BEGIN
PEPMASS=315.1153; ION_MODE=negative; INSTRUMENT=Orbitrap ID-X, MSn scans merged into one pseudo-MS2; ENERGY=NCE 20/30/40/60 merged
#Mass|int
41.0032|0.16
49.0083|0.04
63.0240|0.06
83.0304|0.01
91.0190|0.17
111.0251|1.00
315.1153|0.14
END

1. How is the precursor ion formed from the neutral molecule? [M-H]-
2. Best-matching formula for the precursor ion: C17H16FN2O3-
3. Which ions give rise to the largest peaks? 111.0251 C6H4FO-; 91.0190 C6H3O-; 63.0240 C5H3-; 41.0032 C2HO-
4. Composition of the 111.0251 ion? C6H4FO-
5. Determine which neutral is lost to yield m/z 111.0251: C11H12N2O2
6. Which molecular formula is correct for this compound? C17H17FN2O3
7. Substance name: 6-[4-(4-fluorophenoxy)piperidin-1-yl]pyridine-3-carboxylic acid
8. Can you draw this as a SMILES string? c1cc(N2CCC(Oc3ccc(F)cc3)CC2)ncc1C(=O)O
